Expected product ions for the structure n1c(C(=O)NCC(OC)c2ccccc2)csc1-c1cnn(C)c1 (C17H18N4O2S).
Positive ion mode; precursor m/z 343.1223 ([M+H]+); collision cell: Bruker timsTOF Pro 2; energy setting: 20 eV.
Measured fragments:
311.0971=100.0, 293.0843=2.3, 209.0502=22.7, 193.0228=4.0,
192.0236=72.2, 135.0810=12.1
